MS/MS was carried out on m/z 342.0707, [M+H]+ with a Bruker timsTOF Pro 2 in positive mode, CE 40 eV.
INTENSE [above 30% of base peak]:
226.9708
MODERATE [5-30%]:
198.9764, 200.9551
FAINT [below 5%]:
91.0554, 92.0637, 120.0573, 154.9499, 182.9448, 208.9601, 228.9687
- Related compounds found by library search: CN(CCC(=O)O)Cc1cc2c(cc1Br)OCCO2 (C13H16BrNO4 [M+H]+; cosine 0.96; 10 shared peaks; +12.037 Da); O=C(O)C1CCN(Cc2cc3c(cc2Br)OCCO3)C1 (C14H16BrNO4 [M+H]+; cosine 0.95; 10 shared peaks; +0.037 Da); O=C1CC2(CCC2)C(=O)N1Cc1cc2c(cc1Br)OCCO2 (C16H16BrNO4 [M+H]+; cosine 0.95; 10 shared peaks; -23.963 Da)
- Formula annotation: C15H20BrNO3
- Proposed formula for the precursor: C15H21BrNO3+
- MS2 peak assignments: 226.9708 C9H8BrO2+; 208.9601 C9H6BrO+; 200.9551 C7H6BrO2+; 198.9764 C8H8BrO+
- SMILES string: OC1(CNCc2cc(Br)c3c(c2)OCCO3)CCCC1
